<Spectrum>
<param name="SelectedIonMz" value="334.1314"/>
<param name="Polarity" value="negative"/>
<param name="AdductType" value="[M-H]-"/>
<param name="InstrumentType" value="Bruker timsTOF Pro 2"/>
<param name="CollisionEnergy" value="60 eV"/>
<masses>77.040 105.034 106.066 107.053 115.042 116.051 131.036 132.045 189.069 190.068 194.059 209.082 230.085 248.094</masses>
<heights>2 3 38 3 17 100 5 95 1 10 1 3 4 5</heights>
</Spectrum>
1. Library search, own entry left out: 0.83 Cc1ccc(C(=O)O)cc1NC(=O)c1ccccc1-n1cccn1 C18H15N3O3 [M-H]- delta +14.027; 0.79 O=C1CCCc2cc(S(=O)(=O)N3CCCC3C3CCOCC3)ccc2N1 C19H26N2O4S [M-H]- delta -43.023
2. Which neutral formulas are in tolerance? C18H17N5O2 (+1.3 ppm), C10H18F5N5O2 (+1.8 ppm), C14H26Cl2F3N (-2.3 ppm); 49 CHNOPSFCl formulas within 10 ppm
3. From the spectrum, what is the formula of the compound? C18H17N5O2
4. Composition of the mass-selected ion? C18H16N5O2-
5. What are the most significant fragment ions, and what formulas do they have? 190.068 C14H8N-, 132.045 C8H6NO-, 116.051 C8H6N-, 115.042 C8H5N-, 106.066 C7H8N-, 105.034 C7H5O-
6. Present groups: amide; benzene ring
7. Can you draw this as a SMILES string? CNC(=O)c1ccc(NC(=O)c2cccc(-n3ccnn3)c2)c(C)c1
